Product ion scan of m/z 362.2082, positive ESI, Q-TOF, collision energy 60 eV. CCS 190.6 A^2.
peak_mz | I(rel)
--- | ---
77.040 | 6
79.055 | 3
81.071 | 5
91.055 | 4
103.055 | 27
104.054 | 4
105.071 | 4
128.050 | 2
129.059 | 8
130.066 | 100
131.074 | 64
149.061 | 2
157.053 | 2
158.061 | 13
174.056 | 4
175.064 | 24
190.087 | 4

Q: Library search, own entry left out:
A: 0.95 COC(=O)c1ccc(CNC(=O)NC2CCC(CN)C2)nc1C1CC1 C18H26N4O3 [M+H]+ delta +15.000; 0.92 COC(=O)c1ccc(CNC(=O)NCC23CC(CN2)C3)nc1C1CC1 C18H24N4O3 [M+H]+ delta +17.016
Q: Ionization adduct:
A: [M+H]+
Q: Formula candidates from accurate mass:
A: C12H24F5N7 (-1.1 ppm), C19H27N3O4 (+2.1 ppm), C14H28ClN7O2 (+4.5 ppm), C19H27F4NO (-5.4 ppm); 36 CHNOPSFCl formulas within 10 ppm
Q: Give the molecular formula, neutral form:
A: C19H27N3O4
Q: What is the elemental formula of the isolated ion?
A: C19H28N3O4+
Q: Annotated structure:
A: C1CCCC(NC(=O)NCc2ccc(C(=O)OC)c(C3CC3)n2)C1OC
